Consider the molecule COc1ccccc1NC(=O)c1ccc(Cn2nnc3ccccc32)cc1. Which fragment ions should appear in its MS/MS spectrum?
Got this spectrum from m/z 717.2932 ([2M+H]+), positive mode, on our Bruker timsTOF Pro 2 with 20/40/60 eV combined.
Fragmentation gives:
mz,intensity,formula
359.1505,999,C21H19N4O2+
240.1020,710,C15H14NO2+
236.0822,275,C14H10N3O+
212.1076,200,C14H14NO+
118.0416,68,C6H4N3+
197.0961,57,
222.0925,21,C15H12NO+
Collision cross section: 264.1
